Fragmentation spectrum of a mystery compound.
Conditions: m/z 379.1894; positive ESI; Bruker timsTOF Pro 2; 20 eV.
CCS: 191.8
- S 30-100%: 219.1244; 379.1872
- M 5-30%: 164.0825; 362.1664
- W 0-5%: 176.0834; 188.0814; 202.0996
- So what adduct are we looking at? [M+H]+
- Predicted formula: C20H22N6O2
- Which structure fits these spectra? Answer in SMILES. Cn1c(CN2CCN(c3ncccc3C(N)=O)CC2)nc2ccccc2c1=O
